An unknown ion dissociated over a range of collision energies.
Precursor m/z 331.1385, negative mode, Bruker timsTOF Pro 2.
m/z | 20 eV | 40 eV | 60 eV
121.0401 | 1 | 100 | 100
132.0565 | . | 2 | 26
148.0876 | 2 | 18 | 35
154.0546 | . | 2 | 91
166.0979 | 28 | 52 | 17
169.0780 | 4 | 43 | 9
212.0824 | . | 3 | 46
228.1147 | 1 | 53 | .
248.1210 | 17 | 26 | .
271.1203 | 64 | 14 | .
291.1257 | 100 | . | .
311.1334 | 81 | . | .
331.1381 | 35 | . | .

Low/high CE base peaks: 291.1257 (C14H16FN4O2-) / 121.0401 (C6H5N2O-).
Adduct: [M-H]-
Formula: C14H19F3N4O2
Smiles: CC(C)(C)c1cc(C(=O)N2CC(C(N)=O)C(C(F)(F)F)C2)[nH]n1
